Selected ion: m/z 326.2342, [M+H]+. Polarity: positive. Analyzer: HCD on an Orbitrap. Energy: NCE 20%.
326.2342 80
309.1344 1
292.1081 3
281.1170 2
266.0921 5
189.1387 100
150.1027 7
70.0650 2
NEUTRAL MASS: 325.2266
FORMULA: C19H27N5
FRAGMENTS: 189.1387 C12H17N2+, 150.1027 C8H12N3+
CLASS: Organoheterocyclic compounds > Diazinanes > Piperazines
SMILES: Cc1ccccc1N1CCN(CCc2nnc3n2CCCC3)CC1
NAME: Dapiprazole
